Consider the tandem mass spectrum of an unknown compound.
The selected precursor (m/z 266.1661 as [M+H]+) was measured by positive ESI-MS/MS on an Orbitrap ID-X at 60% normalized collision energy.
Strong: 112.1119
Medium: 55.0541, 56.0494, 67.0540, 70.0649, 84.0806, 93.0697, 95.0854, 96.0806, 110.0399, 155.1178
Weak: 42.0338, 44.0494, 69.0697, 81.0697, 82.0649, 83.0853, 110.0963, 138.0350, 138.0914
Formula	C14H20FN3O
Smiles	NCCC1CCN(C(=O)Nc2cccc(F)c2)CC1
